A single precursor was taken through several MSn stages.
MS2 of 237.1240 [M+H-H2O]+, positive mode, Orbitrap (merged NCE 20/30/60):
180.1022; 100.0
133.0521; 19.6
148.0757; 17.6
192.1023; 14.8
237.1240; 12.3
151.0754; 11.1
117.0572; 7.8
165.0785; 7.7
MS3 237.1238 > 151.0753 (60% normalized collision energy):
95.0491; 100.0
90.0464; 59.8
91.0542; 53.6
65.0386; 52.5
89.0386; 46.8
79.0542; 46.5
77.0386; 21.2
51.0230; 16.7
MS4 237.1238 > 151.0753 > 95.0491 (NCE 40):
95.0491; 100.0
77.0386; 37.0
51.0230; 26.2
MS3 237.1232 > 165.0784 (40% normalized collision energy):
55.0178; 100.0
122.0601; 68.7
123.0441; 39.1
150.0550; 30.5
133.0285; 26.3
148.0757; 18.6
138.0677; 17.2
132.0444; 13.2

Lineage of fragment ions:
C12H17N2O3+ -(C3H6N2O)-> C9H11O2+ -(C3H4O)-> C6H7O+
C12H17N2O3+ -(C3H6NO)-> C9H11NO2+
Formula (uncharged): C12H18N2O4. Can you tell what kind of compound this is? Methoxybenzenes. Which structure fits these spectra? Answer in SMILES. NCC(=O)NCC(O)c1cc(OC)ccc1OC. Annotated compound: midodrine.
